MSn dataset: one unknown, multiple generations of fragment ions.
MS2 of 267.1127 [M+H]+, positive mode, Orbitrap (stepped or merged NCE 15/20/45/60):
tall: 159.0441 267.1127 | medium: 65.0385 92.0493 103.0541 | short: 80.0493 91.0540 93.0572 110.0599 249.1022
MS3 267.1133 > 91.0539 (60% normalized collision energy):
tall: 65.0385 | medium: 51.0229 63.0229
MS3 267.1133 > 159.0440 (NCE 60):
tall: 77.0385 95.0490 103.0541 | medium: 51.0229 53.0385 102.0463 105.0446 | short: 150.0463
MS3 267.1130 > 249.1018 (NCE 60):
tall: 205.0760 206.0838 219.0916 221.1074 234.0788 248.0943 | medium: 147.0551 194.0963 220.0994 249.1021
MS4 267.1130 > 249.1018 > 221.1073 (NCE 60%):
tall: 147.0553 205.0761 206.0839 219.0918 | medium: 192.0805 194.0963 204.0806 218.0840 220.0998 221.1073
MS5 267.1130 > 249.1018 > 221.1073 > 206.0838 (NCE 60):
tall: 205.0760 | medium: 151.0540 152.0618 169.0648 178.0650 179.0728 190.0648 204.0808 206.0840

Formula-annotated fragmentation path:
C16H15N2O2+ -(C9H8N2O2)-> C7H7+
C16H15N2O2+ -(C6H8N2)-> C10H7O2+
C16H15N2O2+ -(H2O)-> C16H13N2O+ -(CO)-> C15H13N2+ -(CH3)-> C14H10N2+
1. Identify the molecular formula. C16H14N2O2
2. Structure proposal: Cc1cccc2cc(C(=O)NCc3cccnc3)oc12
